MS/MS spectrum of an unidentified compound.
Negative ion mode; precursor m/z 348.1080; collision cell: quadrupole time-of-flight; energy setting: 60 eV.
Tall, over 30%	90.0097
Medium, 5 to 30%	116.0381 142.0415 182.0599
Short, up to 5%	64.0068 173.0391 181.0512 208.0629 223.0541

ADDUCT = [M-H]-
NEUTRAL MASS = 349.1150
PRECURSOR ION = C16H13F3N5O-
FRAGMENTS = 90.0097 C4N3-
FORMULA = C16H14F3N5O
RDBE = 11
GROUPS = amide, aniline nitrogen, nitrile, benzene ring, pyrazole, trifluoromethyl
SMILES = c1(N)c(C#N)cnn1-c1ccc(C(=O)N(CC=C)CC(F)(F)F)cc1
